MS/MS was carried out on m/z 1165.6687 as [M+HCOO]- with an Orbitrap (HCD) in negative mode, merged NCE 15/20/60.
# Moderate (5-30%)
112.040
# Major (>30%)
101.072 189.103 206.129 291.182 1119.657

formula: C62H84N14O6
smiles: CNC(C)C(=O)NC1CCCCC2CCC(C(=O)NC(c3ccccc3)c3cn(CCCCc4ccc(CCCCn5cc(C(NC(=O)C6CCC7CCCCC(NC(=O)C(C)NC)C(=O)N76)c6ccccc6)nn5)cc4)nn3)N2C1=O
